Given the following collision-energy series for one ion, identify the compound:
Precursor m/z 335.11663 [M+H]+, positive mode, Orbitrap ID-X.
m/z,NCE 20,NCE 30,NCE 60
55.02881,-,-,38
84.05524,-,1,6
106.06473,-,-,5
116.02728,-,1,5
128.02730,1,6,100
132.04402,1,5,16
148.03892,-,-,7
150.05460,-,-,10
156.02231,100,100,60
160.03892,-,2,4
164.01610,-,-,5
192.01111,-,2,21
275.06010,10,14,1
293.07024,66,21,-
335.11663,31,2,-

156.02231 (C5H6N3OS+) rules the low-energy spectrum, and 128.02730 (C4H6N3S+) rules the high-energy one.
{"fragments": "293.07024 C12H13N4O3S+, 275.06010 C12H11N4O2S+, 192.01111 C9H6NO2S+, 156.02231 C5H6N3OS+, 132.04402 C8H6NO+, 128.02730 C4H6N3S+", "formula": "C15H18N4O3S", "smiles": "CC(C)OC(=O)c1cccc(NC(=O)CSc2nncn2C)c1"}
